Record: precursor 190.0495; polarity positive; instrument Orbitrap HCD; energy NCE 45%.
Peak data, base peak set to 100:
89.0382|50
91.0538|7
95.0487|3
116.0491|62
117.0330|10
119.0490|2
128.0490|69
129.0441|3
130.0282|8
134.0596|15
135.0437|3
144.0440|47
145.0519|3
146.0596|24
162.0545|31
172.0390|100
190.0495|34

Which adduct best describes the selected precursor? [M+H]+. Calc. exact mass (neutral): 189.0426. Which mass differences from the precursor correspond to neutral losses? H2O (water) to 172.0390, CO (carbon monoxide) to 162.0545, CO2 (carbon dioxide) to 146.0596, CH2O2 (formic acid (or H2O + CO)) to 144.0440. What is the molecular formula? C10H7NO3. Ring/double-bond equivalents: 8. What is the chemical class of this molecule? Organoheterocyclic compounds / Isoquinolines and derivatives. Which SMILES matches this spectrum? O=C(O)c1c[nH]c(=O)c2ccccc12.
